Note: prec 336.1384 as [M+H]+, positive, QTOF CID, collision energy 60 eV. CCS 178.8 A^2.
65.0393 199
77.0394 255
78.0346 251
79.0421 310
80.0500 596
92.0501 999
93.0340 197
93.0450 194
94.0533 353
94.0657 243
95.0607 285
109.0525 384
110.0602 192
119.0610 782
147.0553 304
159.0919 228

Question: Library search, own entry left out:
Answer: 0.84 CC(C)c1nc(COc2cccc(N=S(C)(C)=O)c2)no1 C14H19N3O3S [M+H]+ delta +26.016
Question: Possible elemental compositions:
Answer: C16H21N3O3S (+2.3 ppm), C12H25F3NO2PS (+4.6 ppm), C11H21F4N3O2S (+6.2 ppm), C18H19F2NO3 (-6.5 ppm), C9H18FN9O2S (+6.9 ppm); 60 CHNOPSFCl formulas within 10 ppm
Question: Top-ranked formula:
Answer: C16H21N3O3S
Question: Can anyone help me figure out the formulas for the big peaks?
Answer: 147.0553 C8H7N2O+; 109.0525 C6H7NO+; 94.0533 C5H6N2+
Question: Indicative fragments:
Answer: 77.0394 = phenyl
Question: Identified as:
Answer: 1-[(3-{[5-(propan-2-yl)-1,2,4-oxadiazol-3-yl]methoxy}phenyl)imino]-1lambda6-thiolan-1-one
Question: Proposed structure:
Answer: C1CCCS1(=O)=Nc1cccc(OCc2noc(C(C)C)n2)c1
